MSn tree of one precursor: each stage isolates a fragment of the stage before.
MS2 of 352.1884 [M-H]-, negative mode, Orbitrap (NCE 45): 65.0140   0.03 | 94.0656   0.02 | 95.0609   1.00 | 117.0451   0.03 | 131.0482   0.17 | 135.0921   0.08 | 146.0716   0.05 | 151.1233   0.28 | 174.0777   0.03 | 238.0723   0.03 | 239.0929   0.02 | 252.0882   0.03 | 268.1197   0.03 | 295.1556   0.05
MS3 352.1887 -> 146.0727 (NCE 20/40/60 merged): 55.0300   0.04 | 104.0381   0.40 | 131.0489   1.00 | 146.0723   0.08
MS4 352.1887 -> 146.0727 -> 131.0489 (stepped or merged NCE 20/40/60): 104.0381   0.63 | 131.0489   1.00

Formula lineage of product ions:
C18H22N7O- -(C10H14N4O)-> C8H8N3- -(CH3)-> C7H5N3-
FORMULA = C18H23N7O
SMILES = CCc1c(C(=O)Nc2cccc(-c3nnnn3C)c2)cnn1C(C)(C)C
